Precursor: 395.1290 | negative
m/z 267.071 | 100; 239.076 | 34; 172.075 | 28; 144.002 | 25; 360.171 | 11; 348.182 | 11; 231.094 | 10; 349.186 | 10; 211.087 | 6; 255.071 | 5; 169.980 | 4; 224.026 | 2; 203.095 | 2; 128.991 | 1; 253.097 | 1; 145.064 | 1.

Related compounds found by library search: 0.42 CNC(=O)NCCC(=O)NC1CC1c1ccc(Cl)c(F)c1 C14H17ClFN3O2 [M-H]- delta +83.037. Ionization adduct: [M-H]-. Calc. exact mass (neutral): 396.1364. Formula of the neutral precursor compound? C18H22ClFN4O3. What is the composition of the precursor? C18H21ClFN4O3-. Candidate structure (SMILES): COC(C)c1noc(CN2CCC(C(=O)Nc3ccc(F)c(Cl)c3)CC2)n1. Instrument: Bruker timsTOF Pro 2. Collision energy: 40 eV. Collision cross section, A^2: 200.0.
